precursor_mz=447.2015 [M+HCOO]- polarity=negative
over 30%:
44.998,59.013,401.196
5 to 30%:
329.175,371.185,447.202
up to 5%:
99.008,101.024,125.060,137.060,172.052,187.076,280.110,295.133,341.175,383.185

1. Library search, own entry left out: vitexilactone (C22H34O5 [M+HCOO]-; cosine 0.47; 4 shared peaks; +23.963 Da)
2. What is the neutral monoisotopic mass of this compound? 402.2042
3. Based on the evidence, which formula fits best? C23H30O6
4. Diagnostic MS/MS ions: 59.013 = acetate or sugar cross-ring ion
5. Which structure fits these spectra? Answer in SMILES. CC(=O)OCC(=O)C1(O)CCC2C3CCC4=CC(=O)C=CC4(C)C3C(O)CC21C
6. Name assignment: prednisolone acetate
7. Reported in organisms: Rehmannia glutinosa
8. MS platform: Orbitrap ID-X, MSn scans merged into one pseudo-MS2
9. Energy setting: merged NCE 15/20/40/60
